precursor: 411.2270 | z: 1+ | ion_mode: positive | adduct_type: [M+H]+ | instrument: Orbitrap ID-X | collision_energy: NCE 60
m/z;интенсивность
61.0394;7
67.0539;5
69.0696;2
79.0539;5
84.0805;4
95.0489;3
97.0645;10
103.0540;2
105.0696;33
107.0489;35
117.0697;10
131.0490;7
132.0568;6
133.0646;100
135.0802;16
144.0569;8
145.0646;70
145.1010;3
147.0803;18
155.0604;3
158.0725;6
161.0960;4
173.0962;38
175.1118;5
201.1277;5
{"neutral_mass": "410.2206", "precursor_ion": "C24H31N2O4+", "fragments": "173.0962 C12H13O+; 145.0646 C10H9O+; 133.0646 C9H9O+", "formula": "C24H30N2O4", "groups": "phenol; urea; benzene ring", "smiles": "CCOc1ccc(C2(CNC(=O)NC3CCc4c(O)cccc43)CCOCC2)cc1"}
